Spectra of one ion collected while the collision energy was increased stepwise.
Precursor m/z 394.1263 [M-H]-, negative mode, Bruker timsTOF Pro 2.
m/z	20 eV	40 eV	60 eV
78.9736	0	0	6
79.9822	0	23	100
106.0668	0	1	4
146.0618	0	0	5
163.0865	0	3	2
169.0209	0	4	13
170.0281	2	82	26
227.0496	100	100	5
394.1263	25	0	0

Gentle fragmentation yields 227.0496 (C9H11N2O3S-) as the main ion, while stronger fragmentation makes 79.9822 (H2NO2S-) the main ion.
Fragments	227.0496 C9H11N2O3S-, 170.0281 C7H8NO2S-, 169.0209 C7H7NO2S-, 79.9822 H2NO2S-
Formula	C18H25N3O3S2
Smiles	Cc1ccc(S(N)(=O)=O)cc1C(=O)N(C)C(C)c1sc(C(C)C)nc1C
